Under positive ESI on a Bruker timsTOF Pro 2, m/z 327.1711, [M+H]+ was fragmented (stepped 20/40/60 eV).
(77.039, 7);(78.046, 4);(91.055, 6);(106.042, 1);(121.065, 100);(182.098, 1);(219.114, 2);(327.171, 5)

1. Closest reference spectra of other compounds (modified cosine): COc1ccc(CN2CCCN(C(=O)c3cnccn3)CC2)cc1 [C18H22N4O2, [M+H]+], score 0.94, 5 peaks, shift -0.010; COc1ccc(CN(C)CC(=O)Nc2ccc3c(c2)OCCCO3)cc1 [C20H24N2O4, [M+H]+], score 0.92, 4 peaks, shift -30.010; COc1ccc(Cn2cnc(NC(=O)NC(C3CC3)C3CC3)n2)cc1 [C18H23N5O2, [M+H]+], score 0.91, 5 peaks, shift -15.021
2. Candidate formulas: C19H22N2O3 (+2.4 ppm), C17H24F2N2S (+3.1 ppm), C11H26N4O5S (+4.4 ppm), C14H31ClN2S2 (+6.5 ppm); 40 CHNOPSFCl formulas within 10 ppm
3. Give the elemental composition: C19H22N2O3
4. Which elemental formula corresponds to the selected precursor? C19H23N2O3+
5. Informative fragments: 121.065 = methoxybenzyl, 91.055 = benzyl/tropylium, 77.039 = phenyl
6. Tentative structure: O(C)c1ccc(CN(C)C(=O)NCC2Cc3ccccc3O2)cc1
